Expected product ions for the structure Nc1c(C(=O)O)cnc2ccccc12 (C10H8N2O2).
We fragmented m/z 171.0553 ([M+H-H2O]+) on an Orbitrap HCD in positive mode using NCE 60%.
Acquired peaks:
75.0225: 259, 89.0382: 753, 95.0489: 251, 102.0335: 293, 116.0490: 418
119.0488: 176, 120.0441: 373, 128.0491: 1000 = C9H6N+, 129.0444: 632
